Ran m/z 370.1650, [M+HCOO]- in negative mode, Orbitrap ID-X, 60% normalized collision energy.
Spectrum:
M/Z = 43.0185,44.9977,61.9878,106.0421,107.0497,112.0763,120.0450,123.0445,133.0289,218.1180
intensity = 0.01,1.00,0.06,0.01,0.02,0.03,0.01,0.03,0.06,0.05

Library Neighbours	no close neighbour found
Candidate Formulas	C15H24ClN5O (-0.4 ppm), C15H32ClNS2 (+1.0 ppm), C20H23NO3 (-3.1 ppm), C14H28ClNO5 (+3.7 ppm); 15 CHNOPSFCl formulas within 5 ppm
Formula	C20H23NO3
Groups	amide, phenol, alcohol, benzene ring, pyrrolidine
Smiles	O=C(Cc1ccc(O)cc1)N1CCCC1CC(O)c1ccccc1
